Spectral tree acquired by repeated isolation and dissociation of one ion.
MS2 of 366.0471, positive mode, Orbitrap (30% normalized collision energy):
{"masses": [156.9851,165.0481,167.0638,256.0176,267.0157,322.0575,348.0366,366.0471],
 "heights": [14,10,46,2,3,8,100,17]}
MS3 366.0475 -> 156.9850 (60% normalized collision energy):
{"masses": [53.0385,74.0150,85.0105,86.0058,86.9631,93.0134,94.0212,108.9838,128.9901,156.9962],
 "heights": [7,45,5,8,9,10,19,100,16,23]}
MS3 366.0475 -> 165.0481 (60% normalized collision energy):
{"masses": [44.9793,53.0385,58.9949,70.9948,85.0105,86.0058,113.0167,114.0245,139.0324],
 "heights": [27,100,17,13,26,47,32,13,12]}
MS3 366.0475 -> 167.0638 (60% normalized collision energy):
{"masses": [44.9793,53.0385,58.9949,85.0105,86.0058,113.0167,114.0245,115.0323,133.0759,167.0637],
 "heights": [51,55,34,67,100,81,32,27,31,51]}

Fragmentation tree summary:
C16H14ClFN3O2S+ -(C9H11N3OS)-> C7H3ClFO+
C16H14ClFN3O2S+ -(C8H5ClFNO2)-> C8H9N2S+
C16H14ClFN3O2S+ -(C8H3ClFNO2)-> C8H11N2S+
{"adduct": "[M+H]+", "formula": "C16H13ClFN3O2S", "smiles": "O=C(Nc1c(C)nc2sc(C)c(C)n2c1=O)c1c(F)cccc1Cl"}
